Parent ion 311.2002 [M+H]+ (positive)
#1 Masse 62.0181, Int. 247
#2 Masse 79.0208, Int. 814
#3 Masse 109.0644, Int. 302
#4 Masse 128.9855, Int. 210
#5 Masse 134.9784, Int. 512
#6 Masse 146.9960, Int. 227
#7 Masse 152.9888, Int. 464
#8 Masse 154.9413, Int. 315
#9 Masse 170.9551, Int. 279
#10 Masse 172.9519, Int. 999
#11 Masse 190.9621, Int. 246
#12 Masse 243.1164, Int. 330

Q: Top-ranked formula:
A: C21H26O2
Q: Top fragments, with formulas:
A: 109.0644 C7H9O+
Q: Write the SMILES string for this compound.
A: C#CC1(O)C=CC2C3CCC4=CC(=O)CCC4C3CCC21CC
Q: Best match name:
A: Gestodene
Q: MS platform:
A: Orbitrap ID-X
Q: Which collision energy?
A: NCE 30
